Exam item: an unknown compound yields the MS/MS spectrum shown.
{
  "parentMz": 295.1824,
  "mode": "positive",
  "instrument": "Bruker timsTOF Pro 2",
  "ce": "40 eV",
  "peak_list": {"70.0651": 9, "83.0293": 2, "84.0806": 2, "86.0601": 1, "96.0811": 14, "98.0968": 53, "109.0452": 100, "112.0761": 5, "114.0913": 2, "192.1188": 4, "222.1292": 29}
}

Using [M+H]+, the arithmetic 295.1824 - 1.0073 gives 294.1751 Da for M.
Candidates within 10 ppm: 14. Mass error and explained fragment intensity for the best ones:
C16H23FN2O2 +2.6 ppm, 98%
C19H22N2O +6.5 ppm, 37%
C9H20F2N8O +7.9 ppm, 53%
C11H26N4O3S +8.7 ppm, 52%
C11H21F3N6 -9.7 ppm, 37%
Fragment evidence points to C16H23FN2O2; deviation +2.6 ppm, 6 rings plus double bonds.
Fragment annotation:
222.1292 C13H17FNO+, loss of C3H7NO
109.0452 C7H6F+, loss of C9H18N2O2; fluorobenzyl
98.0968 C6H12N+, loss of C10H12FNO2
96.0811 C6H10N+, loss of C10H14FNO2
70.0651 C4H8N+, loss of C12H16FNO2
Fragment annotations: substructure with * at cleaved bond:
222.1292 *CN1CCCC(OCc2ccccc2F)C1
109.0452 *Cc1ccccc1F
98.0968 *CN1CCCC(*)C1
96.0811 *CN1CCCC(*)C1
Assigned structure CNC(=O)CCN1CCCC(OCc2ccccc2F)C1; molecular formula C16H23FN2O2.
